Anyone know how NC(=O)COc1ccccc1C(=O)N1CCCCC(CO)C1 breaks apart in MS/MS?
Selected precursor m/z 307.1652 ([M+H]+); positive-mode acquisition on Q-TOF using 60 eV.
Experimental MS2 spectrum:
strong (>30%): 121.029 [C7H5O2+]
medium (5-30%): 93.033 [C6H5O+] 65.039 [C5H5+]
weak (<5%): 135.081 79.054 [C6H7+]
Ion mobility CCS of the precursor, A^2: 167.5
